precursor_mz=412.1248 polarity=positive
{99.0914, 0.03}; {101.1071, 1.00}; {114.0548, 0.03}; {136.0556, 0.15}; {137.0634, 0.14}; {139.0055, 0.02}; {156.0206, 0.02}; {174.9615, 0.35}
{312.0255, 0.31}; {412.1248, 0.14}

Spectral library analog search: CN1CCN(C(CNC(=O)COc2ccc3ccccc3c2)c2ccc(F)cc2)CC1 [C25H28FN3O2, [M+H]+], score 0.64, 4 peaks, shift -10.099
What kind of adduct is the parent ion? [M+H]+
Which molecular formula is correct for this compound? C19H23ClFN3O2S
Candidate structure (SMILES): CN1CCN(C(CNS(=O)(=O)c2ccc(Cl)cc2)c2ccc(F)cc2)CC1
Which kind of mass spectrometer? Orbitrap ID-X
Collision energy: 30% (normalized)
